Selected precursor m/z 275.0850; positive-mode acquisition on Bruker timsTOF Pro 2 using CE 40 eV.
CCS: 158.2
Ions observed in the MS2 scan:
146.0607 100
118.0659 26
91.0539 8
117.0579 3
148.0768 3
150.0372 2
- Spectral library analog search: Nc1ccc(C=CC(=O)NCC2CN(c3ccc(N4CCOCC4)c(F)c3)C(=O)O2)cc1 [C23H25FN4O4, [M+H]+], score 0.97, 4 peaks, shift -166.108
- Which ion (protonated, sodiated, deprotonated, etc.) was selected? [M+H-H2O]+
- Calculate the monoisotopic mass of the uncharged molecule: 292.0882
- Molecular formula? C14H16N2O3S
- Connectivity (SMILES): Cc1ccc(NC(=O)CS(=O)Cc2cc(C)on2)cc1
